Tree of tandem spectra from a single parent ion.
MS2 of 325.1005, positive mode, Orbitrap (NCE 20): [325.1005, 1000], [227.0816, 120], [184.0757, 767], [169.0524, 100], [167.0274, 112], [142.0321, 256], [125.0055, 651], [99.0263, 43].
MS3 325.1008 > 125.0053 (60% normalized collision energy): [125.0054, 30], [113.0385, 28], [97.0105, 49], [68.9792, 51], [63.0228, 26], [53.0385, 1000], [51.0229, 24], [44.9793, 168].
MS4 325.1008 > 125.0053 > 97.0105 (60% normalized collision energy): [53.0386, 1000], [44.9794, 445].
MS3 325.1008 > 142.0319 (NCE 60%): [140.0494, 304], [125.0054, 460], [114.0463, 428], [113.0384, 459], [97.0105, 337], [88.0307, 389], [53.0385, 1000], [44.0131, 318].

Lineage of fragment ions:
C18H17N2O2S+ -(C12H12N2O)-> C6H5OS+ -(CO)-> C5H5S+
C18H17N2O2S+ -(C12H9NO)-> C6H8NOS+
- Precursor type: [M+H]+
- Give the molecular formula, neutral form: C18H16N2O2S
- Tentative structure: COc1ccc(C=NNC(=O)c2sccc2C)c2ccccc12
